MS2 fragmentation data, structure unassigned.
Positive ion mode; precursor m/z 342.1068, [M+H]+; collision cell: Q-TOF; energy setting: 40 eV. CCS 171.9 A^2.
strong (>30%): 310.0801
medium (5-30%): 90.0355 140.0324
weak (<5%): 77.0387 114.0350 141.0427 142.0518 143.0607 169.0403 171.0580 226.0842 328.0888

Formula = C15H14F3N3O3
Smiles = O(C)C(=O)c1cc(C(=O)N(C)CC(F)(F)F)n(-c2ccccc2)n1
Name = methyl 5-[methyl(2,2,2-trifluoroethyl)carbamoyl]-1-phenyl-1H-pyrazole-3-carboxylate
